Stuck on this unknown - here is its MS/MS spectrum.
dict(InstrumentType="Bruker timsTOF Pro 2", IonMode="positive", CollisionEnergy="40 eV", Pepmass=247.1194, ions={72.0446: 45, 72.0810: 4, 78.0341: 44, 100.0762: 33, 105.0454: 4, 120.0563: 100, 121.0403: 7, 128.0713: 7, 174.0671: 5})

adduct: [M+H]+
formula: C12H14N4O2
smiles: n1oc(CCC(=O)N(C)C)nc1-c1ccccn1
name: N,N-dimethyl-3-[3-(pyridin-2-yl)-1,2,4-oxadiazol-5-yl]propanamide
